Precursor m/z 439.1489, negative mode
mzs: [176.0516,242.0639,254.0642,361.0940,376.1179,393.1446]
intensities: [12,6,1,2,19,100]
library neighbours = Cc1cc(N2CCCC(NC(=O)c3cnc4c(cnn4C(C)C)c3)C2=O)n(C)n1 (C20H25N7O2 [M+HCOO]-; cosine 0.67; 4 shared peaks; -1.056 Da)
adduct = [M+HCOO]-
formula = C20H21F3N2O3
precursor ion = C21H22F3N2O5-
groups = methoxy, urea, benzene ring, aryl fluoride
smiles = COc1cc(CN(C)C(=O)NC2CC2c2ccc(F)cc2)ccc1OC(F)F
name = 1-{[4-(difluoromethoxy)-3-methoxyphenyl]methyl}-3-[(1R,2S)-2-(4-fluorophenyl)cyclopropyl]-1-methylurea
instrument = Bruker timsTOF Pro 2
collision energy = 20 eV
ccs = 203.9
